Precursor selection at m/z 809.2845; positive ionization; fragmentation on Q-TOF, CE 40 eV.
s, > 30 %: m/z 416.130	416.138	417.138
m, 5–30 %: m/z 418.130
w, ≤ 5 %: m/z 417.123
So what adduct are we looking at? [2M+Na]+
Determine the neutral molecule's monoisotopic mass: 393.1471
Candidate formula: C17H23N5O4S
Write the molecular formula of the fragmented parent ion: C34H46N10NaO8S2+
